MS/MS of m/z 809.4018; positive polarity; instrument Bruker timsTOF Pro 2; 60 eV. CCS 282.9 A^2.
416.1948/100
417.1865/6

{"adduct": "[2M+Na]+", "formula": "C23H27N3O3", "fragments": "416.1948 C23H27N3NaO3+"}
